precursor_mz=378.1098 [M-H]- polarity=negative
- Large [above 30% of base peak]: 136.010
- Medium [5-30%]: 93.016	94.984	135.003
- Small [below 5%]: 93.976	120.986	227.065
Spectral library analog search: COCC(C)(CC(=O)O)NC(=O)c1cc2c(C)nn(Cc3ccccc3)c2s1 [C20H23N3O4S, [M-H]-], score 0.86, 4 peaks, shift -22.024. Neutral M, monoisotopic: 379.1166. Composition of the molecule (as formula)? C18H19F2N3O2S. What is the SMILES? Cc1nn(Cc2ccccc2)c2sc(C(=O)NCCC(O)C(F)F)cc12. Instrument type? Bruker timsTOF Pro 2. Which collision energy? 60 eV. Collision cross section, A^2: 195.5.
